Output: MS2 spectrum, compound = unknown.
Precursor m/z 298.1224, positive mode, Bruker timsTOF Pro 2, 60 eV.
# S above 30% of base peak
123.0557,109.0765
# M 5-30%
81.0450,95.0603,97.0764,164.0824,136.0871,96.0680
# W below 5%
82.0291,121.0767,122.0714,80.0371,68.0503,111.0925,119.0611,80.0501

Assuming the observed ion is [M+H]+, M is 298.1224 - 1.0073 = 297.1151 Da.
Of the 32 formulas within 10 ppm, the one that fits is C13H19N3O3S (+1.4 ppm, RDBE 6).
Candidate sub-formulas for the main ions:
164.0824 C8H10N3O+, loss of C5H10O2S
123.0557 C6H7N2O+, loss of C7H13NO2S
97.0764 C5H9N2+, loss of C8H11NO3S
95.0603 C5H7N2+, loss of C8H13NO3S
81.0450 C4H5N2+, loss of C9H15NO3S
Substructure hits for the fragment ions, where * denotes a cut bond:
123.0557 *C(=O)c1cc(C)nn1C
97.0764 *c1cc(C)nn1C
95.0603 *c1cc(C)nn1C
ID: C=CCN(C(=O)c1cc(C)nn1C)C1CCS(=O)(=O)C1  FORMULA: C13H19N3O3S
The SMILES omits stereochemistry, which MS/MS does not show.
